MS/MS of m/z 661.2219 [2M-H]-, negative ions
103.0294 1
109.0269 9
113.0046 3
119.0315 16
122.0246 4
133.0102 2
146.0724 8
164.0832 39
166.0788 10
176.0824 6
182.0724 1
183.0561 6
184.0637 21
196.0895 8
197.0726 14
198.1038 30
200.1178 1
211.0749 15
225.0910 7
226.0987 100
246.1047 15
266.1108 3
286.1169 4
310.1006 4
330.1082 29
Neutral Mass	331.1144
Formula	C14H16F3N3O3
Smiles	CN(C)c1ccc(C(=O)N2CC(C(=O)O)C(C(F)(F)F)C2)cn1
Instrument	Bruker timsTOF Pro 2
Collision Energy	60 eV
Ccs	234.8
